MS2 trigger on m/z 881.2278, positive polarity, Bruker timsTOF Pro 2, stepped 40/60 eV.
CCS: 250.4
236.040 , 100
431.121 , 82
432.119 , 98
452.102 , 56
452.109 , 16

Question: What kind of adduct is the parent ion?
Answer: [2M+Na]+
Question: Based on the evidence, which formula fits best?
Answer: C18H19ClF3N5O2
